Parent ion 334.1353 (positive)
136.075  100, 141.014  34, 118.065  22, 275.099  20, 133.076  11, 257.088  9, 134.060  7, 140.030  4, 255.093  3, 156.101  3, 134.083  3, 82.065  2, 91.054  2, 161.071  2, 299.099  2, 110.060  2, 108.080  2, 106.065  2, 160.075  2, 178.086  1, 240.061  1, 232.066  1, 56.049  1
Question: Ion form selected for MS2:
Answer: [M+NH4]+
Question: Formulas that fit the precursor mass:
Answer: C10H22FN2O4PS (-2.3 ppm), C17H14F2N2O2 (-2.7 ppm), C12H17FN4O3S (+3.0 ppm), C9H16ClF3N6O (-3.6 ppm), C10H19F2N2O5P (+4.8 ppm); 32 CHNOPSFCl formulas within 5 ppm
Question: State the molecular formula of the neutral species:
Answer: C17H14F2N2O2
Question: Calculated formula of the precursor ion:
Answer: C17H18F2N3O2+
Question: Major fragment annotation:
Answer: 275.099 C15H13F2N2O+, 257.088 C15H11F2N2+, 141.014 C7H3F2O+, 133.076 C8H9N2+, 118.065 C8H8N+
Question: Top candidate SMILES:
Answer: CC(=O)N1CCc2ccc(NC(=O)c3c(F)cccc3F)cc21
Question: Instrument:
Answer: Orbitrap ID-X
Question: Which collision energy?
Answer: 60% (normalized)
